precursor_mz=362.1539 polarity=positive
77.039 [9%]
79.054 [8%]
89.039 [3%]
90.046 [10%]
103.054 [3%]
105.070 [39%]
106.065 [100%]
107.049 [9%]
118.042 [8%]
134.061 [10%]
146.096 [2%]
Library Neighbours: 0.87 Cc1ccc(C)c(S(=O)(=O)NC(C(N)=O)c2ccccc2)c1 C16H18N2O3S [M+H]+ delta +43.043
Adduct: [M+H]+
Formula: C18H23N3O3S
Smiles: Cc1cc(C)n(Cc2ccc(C(=O)NC3(C)CCS(=O)(=O)C3)cc2)n1
Instrument: Bruker timsTOF Pro 2
Collision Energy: 60 eV
Ccs: 185.9
